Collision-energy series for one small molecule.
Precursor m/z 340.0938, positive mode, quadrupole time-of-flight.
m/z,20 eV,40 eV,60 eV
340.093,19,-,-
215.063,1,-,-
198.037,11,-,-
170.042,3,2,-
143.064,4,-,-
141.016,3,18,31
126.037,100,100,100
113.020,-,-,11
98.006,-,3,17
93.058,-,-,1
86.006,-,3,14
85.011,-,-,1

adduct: [M+H]+
formula: C15H15F2N3O2S
name: 2-[(3,4-difluorophenyl)formamido]-N-[2-(1,3-thiazol-2-yl)propan-2-yl]acetamide
smiles: CC(C)(NC(=O)CNC(=O)c1ccc(F)c(F)c1)c1nccs1
